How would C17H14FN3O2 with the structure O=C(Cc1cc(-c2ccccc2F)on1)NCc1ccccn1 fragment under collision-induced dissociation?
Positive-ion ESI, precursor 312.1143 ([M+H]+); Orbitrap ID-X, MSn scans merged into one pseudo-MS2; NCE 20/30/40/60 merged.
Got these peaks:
  65.0385;409
  68.9970;84
  75.0229;147
  92.0494;199
  109.0759;999
  110.0599;495
  121.0446;82
  123.0239;339
  123.0350;82
  204.0456;525
  294.1038;67
  312.1144;593
